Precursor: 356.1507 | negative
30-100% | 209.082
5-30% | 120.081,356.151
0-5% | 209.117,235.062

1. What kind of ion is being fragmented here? [M-H]-
2. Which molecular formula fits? C21H19N5O
3. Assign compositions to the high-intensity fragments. 235.062 C13H7N4O-, 209.082 C12H9N4-, 120.081 C8H10N-
4. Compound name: 1-(3,4-DIMETHYLPHENYL)-3-[2-(PYRIDIN-4-YL)IMIDAZO[1,2-A]PYRIDIN-3-YL]UREA
5. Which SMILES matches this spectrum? Cc1ccc(NC(=O)Nc2c(-c3ccncc3)nc3ccccn23)cc1C
6. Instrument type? Orbitrap ID-X
7. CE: NCE 20/30/60 merged
